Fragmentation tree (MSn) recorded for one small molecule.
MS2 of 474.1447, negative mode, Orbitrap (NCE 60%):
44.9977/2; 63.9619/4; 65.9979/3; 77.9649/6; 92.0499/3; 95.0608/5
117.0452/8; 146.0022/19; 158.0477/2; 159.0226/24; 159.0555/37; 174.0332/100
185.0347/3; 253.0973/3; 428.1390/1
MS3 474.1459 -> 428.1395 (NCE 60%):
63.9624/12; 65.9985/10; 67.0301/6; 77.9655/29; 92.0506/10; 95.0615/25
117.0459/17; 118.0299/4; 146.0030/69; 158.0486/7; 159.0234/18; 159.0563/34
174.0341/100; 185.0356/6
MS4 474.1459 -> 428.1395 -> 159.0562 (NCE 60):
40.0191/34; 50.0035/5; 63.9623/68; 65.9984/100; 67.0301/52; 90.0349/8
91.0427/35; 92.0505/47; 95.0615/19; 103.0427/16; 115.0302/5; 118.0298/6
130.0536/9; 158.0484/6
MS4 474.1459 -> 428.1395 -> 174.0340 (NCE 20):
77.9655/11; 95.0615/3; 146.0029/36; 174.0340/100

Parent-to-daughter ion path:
C21H24N5O6S- -(CH2O2)-> C20H22N5O4S- -(C11H15N3O3S)-> C9H7N2O-
C21H24N5O6S- -(CH2O2)-> C20H22N5O4S- -(C15H14N2O2)-> C5H8N3O2S-
{"adduct": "[M+HCOO]-", "formula": "C20H23N5O4S", "smiles": "N(C(=O)C1CCN(S(=O)(=O)c2cn(CC)cn2)CC1)c1cccc(-c2ccno2)c1", "name": "1-[(1-ETHYL-1H-IMIDAZOL-4-YL)SULFONYL]-N-[3-(1,2-OXAZOL-5-YL)PHENYL]PIPERIDINE-4-CARBOXAMIDE"}
